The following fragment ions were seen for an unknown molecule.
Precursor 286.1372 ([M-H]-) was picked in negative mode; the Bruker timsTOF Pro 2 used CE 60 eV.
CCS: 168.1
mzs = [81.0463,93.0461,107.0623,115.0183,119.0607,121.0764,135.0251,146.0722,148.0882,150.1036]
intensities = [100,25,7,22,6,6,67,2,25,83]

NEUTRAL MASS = 287.1434
PRECURSOR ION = C16H17FN3O-
FORMULA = C16H18FN3O
RDBE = 9
SMILES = c1(F)cccc(CC(=O)N2CCCC(c3ccn[nH]3)C2)c1
